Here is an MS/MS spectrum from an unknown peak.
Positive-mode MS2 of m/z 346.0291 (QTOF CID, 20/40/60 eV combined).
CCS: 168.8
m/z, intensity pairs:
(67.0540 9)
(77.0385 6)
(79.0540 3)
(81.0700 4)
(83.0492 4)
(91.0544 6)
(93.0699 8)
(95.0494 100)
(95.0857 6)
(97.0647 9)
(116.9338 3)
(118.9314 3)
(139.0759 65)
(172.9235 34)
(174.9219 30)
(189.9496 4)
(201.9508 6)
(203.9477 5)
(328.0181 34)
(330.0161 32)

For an [M+H]+ ion, the uncharged species has mass 346.0291 - 1.0073 = 345.0218 Da.
Elemental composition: C13H16BrNO5, +1.9 ppm, RDBE 6.
Annotated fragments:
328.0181 C13H15BrNO4+, loss of water (H2O)
172.9235 C5H2BrO2+, loss of C8H15NO3
139.0759 C8H11O2+, loss of C5H6BrNO3
97.0647 C6H9O+, loss of C7H8BrNO4
95.0494 C6H7O+, loss of C7H10BrNO4
Parts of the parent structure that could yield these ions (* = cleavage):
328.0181 *C(=O)C(CNC(=O)c1ccc(Br)o1)C1CCOCC1
172.9235 *C(=O)c1ccc(Br)o1
139.0759 *CC(C(*)=O)C1CCOCC1
97.0647 *C(*)C1CCOCC1
With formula C13H16BrNO5, the structure that explains the spectrum is O=C(NCC(C(=O)O)C1CCOCC1)c1ccc(Br)o1.
